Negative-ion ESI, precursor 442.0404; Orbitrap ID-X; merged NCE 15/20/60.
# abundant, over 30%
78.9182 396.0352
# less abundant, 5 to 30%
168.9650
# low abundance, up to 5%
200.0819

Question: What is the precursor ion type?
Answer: [M+HCOO]-
Question: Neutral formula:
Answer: C19H16BrN3O2
Question: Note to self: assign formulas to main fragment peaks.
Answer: 396.0352 C19H15BrN3O2-, 168.9650 C7H6Br-, 78.9182 Br-
Question: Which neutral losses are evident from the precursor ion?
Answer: CH2O2 (formic acid from the adduct) to 396.0352
Question: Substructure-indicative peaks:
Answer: 78.9182 = bromide
Question: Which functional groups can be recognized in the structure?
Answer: amide, benzene ring, aryl bromide
Question: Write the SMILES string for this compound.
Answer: Cn1nc(-c2ccc(NC(=O)Cc3ccc(Br)cc3)cc2)ccc1=O
